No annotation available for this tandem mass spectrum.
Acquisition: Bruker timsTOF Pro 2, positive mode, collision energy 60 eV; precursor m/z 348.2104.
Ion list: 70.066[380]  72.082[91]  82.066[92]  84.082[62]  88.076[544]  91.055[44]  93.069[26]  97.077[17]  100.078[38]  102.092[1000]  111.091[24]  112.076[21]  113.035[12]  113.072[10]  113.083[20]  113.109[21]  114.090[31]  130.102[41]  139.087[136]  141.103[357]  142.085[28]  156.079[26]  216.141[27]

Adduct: [M+H]+
Neutral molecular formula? C16H27F2N3O3
Annotation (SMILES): COCCN1CCCN(C(=O)NCC2CCC(F)(F)CC2)CC1=O
